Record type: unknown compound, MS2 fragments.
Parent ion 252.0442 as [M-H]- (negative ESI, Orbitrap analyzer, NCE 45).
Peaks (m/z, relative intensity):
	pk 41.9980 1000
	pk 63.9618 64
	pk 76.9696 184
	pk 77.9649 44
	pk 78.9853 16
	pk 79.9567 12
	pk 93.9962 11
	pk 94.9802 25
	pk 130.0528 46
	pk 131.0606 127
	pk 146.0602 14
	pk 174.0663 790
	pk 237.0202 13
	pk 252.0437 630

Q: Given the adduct [M-H]-, what is the neutral mass? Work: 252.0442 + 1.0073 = 253.0515 Da.
Considering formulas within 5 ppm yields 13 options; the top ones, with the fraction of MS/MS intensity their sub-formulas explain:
C7H9F2N3O5 +1.8 ppm, 43%
C10H11N3O3S -2.5 ppm, 100%
C5H11F4N3O2S +2.6 ppm, 56%
C8H5F2N7O -3.5 ppm, 43%
In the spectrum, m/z 131.0606 is attributed to C8H7N2- from C10H11N3O3S, which C5H11F4N3O2S cannot reproduce.
Formula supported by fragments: C10H11N3O3S, -2.5 ppm, RDBE 7.
Annotated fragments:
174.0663 C9H8N3O-, loss of CH2O2S
131.0606 C8H7N2-, loss of C2H3NO3S
130.0528 C8H6N2-, loss of C2H4NO3S
77.9649 NO2S-, loss of C10H10N2O
76.9696 CHO2S-, loss of C9H9N3O
63.9618 O2S-, loss of C10H10N3O
41.9980 CNO-, loss of C9H10N2O2S; cyanate
Which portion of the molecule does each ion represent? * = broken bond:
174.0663 *NC(=O)c1ccc2n[nH]c(C)c2c1
131.0606 *c1ccc2n[nH]c(C)c2c1
130.0528 *c1ccc2n[nH]c(C)c2c1
77.9649 *NS(*)(=O)=O
All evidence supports C10H11N3O3S with the connectivity Cc1[nH]nc2ccc(C(=O)NS(C)(=O)=O)cc12.
